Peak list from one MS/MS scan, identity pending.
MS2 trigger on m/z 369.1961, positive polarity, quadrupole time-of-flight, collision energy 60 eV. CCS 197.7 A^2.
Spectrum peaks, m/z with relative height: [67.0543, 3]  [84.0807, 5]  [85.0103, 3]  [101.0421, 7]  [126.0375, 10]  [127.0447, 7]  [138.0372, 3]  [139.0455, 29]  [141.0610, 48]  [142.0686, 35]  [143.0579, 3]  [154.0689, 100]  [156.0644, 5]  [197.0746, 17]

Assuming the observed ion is [M+H]+, M is 369.1961 - 1.0073 = 368.1888 Da.
52 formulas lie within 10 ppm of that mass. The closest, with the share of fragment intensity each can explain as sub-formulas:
C14H29FN4O4S -1.4 ppm, 89%
C17H28N4O3S +1.7 ppm, 96%
C11H29N8O2PS +4.5 ppm, 96%
C17H28F4N2S -5.7 ppm, 89%
C10H25FN10O2S +5.9 ppm, 96%
Rather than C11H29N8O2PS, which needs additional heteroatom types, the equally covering C17H28N4O3S is selected (+1.7 ppm, RDBE 6).
What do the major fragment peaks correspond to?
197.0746 C9H13N2OS+, loss of C8H16N2O2
154.0689 C8H12NS+, loss of C9H17N3O3
142.0686 C7H12NS+, loss of C10H17N3O3
141.0610 C7H11NS+, loss of C10H18N3O3
139.0455 C7H9NS+, loss of C10H20N3O3
127.0447 C6H9NS+, loss of C11H20N3O3
126.0375 C6H8NS+, loss of C11H21N3O3
Which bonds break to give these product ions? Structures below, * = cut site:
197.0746 *C(=O)NCCc1nc(CC)c(C)s1
154.0689 *CCc1nc(CC)c(C)s1
142.0686 *Cc1nc(CC)c(C)s1
141.0610 *Cc1nc(CC)c(C)s1
Which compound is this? ethyl 4-({[2-(4-ethyl-5-methyl-1,3-thiazol-2-yl)ethyl]carbamoyl}amino)piperidine-1-carboxylate, C17H28N4O3S, SMILES CCOC(=O)N1CCC(NC(=O)NCCc2nc(CC)c(C)s2)CC1.
